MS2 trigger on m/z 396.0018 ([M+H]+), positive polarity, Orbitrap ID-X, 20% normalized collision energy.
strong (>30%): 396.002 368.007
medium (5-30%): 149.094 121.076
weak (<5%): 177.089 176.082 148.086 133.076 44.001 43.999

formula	C15H14BrN3O3S
smiles	O=C1CN(S(=O)(=O)c2ccc(Br)cc2)CCN1c1ccccn1
